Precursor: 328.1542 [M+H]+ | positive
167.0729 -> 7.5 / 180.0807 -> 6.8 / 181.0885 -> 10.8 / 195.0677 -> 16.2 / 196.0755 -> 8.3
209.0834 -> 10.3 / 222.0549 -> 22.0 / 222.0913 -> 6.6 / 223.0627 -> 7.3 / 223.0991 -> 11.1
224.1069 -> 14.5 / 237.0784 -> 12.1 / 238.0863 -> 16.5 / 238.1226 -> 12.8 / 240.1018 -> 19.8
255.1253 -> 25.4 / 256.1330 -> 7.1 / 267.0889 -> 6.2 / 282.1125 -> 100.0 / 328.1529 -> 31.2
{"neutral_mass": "327.1471", "formula": "C19H21NO4", "smiles": "CCOC(=O)c1c(C)n(CCO)c2c1cc(OC)c1ccccc12", "instrument": "Orbitrap ID-X, MSn scans merged into one pseudo-MS2", "collision_energy": "NCE 20/30/40/60 merged"}
